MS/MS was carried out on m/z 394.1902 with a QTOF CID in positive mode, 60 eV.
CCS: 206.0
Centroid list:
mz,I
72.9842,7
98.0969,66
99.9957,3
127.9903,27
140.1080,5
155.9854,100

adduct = [M+H]+
formula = C20H28ClN3O3
smiles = CC(=O)N1CCC(CNC(=O)c2cnc(OC3CCCCC3)c(Cl)c2)CC1
